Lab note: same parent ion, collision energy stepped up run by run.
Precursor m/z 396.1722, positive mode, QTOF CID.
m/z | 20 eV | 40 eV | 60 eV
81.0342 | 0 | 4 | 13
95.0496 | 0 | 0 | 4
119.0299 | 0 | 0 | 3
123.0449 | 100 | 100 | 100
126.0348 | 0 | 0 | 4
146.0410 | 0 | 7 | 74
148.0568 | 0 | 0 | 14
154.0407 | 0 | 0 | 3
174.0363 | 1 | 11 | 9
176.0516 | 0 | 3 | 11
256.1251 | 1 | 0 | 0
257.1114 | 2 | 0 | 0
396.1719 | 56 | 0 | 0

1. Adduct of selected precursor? [M+H]+
2. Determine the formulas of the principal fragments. 176.0516 C10H7FNO+, 174.0363 C10H5FNO+, 148.0568 C9H7FN+, 146.0410 C9H5FN+
3. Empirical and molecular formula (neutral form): C22H22FN3O3
4. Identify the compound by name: N-[1-(6-fluoroquinoline-3-carbonyl)piperidin-4-yl]-2,5-dimethylfuran-3-carboxamide
5. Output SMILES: C1CC(NC(=O)c2cc(C)oc2C)CCN1C(=O)c1cnc2ccc(F)cc2c1
